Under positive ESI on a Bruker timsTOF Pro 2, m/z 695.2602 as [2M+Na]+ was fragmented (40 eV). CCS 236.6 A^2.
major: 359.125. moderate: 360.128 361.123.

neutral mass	336.1353
formula	C16H21ClN4O2
